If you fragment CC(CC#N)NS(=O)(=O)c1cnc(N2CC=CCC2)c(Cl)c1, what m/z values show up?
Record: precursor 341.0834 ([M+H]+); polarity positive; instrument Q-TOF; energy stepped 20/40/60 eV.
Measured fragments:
82.0658=76 [C5H8N+] 153.0219=28 [C7H6ClN2+] 154.0295=100 155.0369=42 [C7H8ClN2+] 246.0104=24 [C8H9ClN3O2S+] 258.0106=56 [C9H9ClN3O2S+] 300.0577=97 [C12H15ClN3O2S+] 341.0843=99 [C14H18ClN4O2S+]
Collision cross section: 179.3
